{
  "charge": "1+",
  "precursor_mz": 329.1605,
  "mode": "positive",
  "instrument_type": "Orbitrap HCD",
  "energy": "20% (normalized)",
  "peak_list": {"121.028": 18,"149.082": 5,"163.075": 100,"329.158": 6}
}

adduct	[M+H]+
candidate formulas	C13H25FO8 (-0.4 ppm), C17H20N4O3 (-1.0 ppm), C9H24N6O5S (+1.0 ppm), C11H26Cl2N6O (-3.9 ppm); 23 CHNOPSFCl formulas within 5 ppm
formula	C17H20N4O3
smiles	CC(C)Oc1ccc(C(=O)NCCNC(=O)c2cnccn2)cc1
